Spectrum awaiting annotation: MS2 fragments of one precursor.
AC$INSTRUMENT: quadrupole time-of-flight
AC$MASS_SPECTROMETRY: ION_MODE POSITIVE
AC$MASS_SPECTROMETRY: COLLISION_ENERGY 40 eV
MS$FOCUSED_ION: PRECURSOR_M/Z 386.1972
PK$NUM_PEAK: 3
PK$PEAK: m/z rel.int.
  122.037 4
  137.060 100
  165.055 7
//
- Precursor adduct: [M+H]+
- How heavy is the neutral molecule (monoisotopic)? 385.1889
- Precursor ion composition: C22H28NO5+
- What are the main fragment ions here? 165.055 C9H9O3+; 137.060 C8H9O2+; 122.037 C7H6O2+
- Fragment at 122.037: C7H6O2+
- Loss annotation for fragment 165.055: C13H19NO2
- What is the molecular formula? C22H27NO5
- How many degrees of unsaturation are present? 10
- Notes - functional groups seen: amide, methoxy, benzene ring
- Output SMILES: COc1cc(OC)cc(C(=O)NCc2ccc(OC3CCCC3)c(OC)c2)c1
